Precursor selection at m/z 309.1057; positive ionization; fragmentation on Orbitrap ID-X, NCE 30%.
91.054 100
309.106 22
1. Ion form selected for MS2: [M+H]+
2. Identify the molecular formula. C18H16N2OS
3. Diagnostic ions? 91.054 = benzyl/tropylium
4. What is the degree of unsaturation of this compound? 12
5. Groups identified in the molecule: lactam, thioether, benzene ring
6. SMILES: Cc1ccc2c(c1)N=C1C(CC(=O)N1Cc1ccccc1)S2
